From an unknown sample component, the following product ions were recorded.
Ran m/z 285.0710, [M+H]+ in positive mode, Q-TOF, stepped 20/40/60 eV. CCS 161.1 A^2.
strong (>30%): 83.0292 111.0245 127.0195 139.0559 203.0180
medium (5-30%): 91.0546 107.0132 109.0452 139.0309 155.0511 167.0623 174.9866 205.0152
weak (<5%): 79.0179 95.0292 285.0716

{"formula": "C12H13FN2O3S", "name": "1-(3-ethoxy-4-fluorobenzenesulfonyl)-3-methyl-1H-pyrazole", "smiles": "CCOc1cc(S(=O)(=O)n2ccc(C)n2)ccc1F"}
